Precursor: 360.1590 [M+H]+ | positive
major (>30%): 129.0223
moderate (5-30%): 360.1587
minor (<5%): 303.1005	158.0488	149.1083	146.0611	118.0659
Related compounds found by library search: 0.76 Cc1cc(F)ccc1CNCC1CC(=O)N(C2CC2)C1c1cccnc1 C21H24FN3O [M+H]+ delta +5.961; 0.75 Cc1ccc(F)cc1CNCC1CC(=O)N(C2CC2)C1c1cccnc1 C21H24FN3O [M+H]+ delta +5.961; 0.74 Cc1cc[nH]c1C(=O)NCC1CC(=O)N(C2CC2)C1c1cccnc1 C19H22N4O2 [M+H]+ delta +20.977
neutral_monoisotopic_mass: 359.1513
Deduce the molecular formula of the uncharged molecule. C18H22ClN5O
Annotated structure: Cn1ncc(Cl)c1CNCC1CC(=O)N(C2CC2)C1c1cccnc1
Which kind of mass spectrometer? Bruker timsTOF Pro 2
Collision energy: stepped 20/40/60 eV
Collision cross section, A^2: 182.0
